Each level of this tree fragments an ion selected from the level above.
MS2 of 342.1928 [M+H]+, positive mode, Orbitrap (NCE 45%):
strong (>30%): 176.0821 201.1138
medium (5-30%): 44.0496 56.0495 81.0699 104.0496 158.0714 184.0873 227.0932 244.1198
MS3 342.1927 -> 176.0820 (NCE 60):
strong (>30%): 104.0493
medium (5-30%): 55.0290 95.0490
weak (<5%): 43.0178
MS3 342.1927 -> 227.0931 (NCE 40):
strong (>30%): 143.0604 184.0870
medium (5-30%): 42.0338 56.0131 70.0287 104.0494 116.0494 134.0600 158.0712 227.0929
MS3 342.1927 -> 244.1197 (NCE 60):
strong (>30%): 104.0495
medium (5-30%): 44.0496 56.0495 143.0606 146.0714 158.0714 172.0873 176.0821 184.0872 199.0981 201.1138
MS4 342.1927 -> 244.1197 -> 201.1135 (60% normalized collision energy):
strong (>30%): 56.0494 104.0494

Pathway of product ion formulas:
C18H24N5O2+ -(C6H13NO)-> C12H11N4O+
C18H24N5O2+ -(C6H10O)-> C12H14N5O+ -(CHNO)-> C11H13N4+
Give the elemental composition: C18H23N5O2. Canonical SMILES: O=C(NC1CCC(O)CC1)N1CCn2c(nnc2-c2ccccc2)C1.
